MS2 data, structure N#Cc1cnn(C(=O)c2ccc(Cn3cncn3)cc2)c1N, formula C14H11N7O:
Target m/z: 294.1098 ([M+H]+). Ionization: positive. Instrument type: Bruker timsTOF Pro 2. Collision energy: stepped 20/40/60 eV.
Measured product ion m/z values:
BIG PEAKS, >30%:
90.047, 118.042, 225.078
MID-SIZE PEAKS, 5-30%:
89.039, 197.082, 294.110
